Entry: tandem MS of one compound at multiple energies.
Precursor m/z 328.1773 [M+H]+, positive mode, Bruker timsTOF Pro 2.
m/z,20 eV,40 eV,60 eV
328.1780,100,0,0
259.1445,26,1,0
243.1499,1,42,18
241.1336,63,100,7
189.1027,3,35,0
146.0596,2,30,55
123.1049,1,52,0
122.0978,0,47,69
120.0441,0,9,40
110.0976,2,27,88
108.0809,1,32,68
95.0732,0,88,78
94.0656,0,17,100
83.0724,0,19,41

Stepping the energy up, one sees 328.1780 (C17H22N5O2+) lose its lead to 94.0656 (C6H8N+).
1. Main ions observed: 259.1445 C15H19N2O2+, 243.1499 C15H19N2O+, 241.1336 C15H17N2O+, 189.1027 C11H13N2O+, 146.0596 C9H8NO+, 123.1049 C8H13N+, 122.0978 C8H12N+, 120.0441 C7H6NO+
2. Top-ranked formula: C17H21N5O2
3. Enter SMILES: N#Cc1ccccc1OCCN1CCCC(O)(Cn2ccnn2)C1
